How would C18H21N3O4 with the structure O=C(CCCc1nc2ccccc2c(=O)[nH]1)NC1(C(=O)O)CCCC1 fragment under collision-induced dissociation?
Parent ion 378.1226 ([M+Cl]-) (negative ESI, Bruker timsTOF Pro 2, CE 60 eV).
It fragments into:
BEGIN PEAKS
  (128.0722) 262
  (158.0496) 24
  (159.0563) 1000
  (171.0563) 116
  (185.0717) 31
  (213.0680) 43
END PEAKS
CCS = 189.5
